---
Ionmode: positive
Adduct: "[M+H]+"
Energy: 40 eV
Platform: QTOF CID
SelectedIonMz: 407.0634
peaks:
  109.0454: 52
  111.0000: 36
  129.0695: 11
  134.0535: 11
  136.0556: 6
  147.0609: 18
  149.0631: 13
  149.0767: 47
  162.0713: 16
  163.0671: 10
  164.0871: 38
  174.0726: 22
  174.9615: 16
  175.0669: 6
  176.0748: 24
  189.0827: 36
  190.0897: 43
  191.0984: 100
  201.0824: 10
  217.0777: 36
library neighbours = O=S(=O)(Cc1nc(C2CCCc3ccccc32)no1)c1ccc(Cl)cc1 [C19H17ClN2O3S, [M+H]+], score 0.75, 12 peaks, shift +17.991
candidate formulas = C19H16ClFN2O3S (+1.7 ppm), C18H16FN2O4PS (+2.2 ppm), C10H15F5O11 (+6.6 ppm), C23H10N4O2S (+9.1 ppm); 269 CHNOPSFCl formulas within 10 ppm
formula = C19H16ClFN2O3S
diagnostic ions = 109.0454 = fluorobenzyl
smiles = Cc1ccc(F)cc1C1(c2noc(CS(=O)(=O)c3ccc(Cl)cc3)n2)CC1
